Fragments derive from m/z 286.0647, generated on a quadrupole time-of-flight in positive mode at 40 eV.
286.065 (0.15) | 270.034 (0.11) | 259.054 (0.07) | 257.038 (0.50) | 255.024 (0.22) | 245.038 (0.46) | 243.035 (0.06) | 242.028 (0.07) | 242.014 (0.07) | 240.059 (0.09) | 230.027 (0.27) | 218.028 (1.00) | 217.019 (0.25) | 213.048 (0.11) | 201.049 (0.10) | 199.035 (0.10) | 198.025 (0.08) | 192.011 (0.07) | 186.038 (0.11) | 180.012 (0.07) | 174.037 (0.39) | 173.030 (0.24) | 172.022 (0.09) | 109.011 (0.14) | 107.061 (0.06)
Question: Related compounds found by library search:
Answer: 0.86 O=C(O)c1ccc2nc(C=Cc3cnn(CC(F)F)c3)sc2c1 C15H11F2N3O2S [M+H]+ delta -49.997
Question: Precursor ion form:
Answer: [M+H]+
Question: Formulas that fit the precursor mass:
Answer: C14H11N3O2S (+0.8 ppm), C10H14ClF2NO4 (-1.8 ppm), C7H14ClFN5O2P (+5.8 ppm), C14H8FN3O3 (+8.6 ppm); 42 CHNOPSFCl formulas within 10 ppm
Question: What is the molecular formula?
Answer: C14H11N3O2S
Question: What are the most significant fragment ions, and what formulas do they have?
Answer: 270.034 C13H8N3O2S+, 255.024 C13H7N2O2S+, 240.059 C13H10N3S+, 180.012 C8H6NO2S+, 172.022 C10H6NS+
Question: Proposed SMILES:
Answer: Cn1cc(C=Cc2nc3ccc(C(=O)O)cc3s2)cn1
